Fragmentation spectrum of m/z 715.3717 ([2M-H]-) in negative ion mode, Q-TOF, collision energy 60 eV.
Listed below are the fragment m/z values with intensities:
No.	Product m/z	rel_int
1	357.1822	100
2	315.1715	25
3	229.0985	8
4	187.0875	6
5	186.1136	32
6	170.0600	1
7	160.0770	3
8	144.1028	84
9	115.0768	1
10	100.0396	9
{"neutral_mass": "358.1893", "precursor_ion": "C40H51N4O8-", "fragments": "357.1822 C20H25N2O4-, 186.1136 C9H16NO3-, 144.1028 C7H14NO2-", "formula": "C20H26N2O4", "rdbe": "9", "groups": "carboxylic acid; amide; benzene ring", "name": "2-{[2-(2-acetyl-1,2-dihydroisoquinolin-1-yl)acetamido]methyl}-4-methylpentanoic acid", "smiles": "CC(=O)N1C=Cc2ccccc2C1CC(=O)NCC(CC(C)C)C(=O)O"}
